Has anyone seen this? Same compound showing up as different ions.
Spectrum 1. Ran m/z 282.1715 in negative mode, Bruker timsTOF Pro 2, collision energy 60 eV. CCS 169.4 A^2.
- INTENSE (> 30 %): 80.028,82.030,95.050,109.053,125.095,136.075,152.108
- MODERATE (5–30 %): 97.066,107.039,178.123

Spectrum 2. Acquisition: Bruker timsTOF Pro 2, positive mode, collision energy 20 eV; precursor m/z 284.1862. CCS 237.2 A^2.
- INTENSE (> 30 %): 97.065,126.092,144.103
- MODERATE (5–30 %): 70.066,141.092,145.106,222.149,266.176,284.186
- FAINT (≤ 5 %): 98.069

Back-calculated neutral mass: 283.1788 from 282.1715 as [M-H]-, 283.1789 from 284.1862 as [M+H]+.
- Candidate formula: C15H25NO4
- Top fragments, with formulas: from the [M-H]- precursor, 152.108 C9H14NO-, 125.095 C8H13O-, 109.053 C6H7NO-, 95.050 C6H7O-, 80.028 C5H4O-
- SMILES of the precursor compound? CC(CN(C(=O)C1C(C)OC(C)C1C)C1CC1)C(=O)O
